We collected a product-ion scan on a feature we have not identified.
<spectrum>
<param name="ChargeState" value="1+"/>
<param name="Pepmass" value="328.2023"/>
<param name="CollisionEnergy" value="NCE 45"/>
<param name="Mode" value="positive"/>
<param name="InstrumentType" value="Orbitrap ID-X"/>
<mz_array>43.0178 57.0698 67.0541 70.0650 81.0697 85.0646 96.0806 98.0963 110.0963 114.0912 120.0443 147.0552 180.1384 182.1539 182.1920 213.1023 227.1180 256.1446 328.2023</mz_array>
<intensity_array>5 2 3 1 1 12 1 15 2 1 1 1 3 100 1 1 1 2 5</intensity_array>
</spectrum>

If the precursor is [M+H]+, then M = 328.2023 - 1.0073 = 327.1950 Da.
Filtering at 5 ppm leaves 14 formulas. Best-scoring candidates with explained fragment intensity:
C10H27FN7O2P +0.7 ppm, 98%
C19H25N3O2 +1.1 ppm, 100%
C16H26FN3O3 -2.4 ppm, 97%
C17H30NO3P -4.0 ppm, 97%
C18H30ClNO2 -4.5 ppm, 96%
C19H25N3O2 explains the most fragment signal, so it is taken as the formula (+1.1 ppm, 9 rings plus double bonds).
Formulas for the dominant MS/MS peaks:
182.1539 C11H20NO+, loss of C8H6N2O
180.1384 C11H18NO+, loss of C8H8N2O
98.0963 C6H12N+, loss of C13H14N2O2
85.0646 C5H9O+, loss of C14H17N3O
67.0541 C5H7+, loss of C14H19N3O2
43.0178 C2H3O+, loss of C17H23N3O
The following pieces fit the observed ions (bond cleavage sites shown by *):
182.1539 *CC1CCN(CC2CCCO2)CC1
180.1384 *CC1CCN(CC2CCCO2)CC1
85.0646 *CC1CCCO1
The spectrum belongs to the C19H25N3O2 compound O=c1c2ccccc2ncn1CC1CCN(CC2CCCO2)CC1.
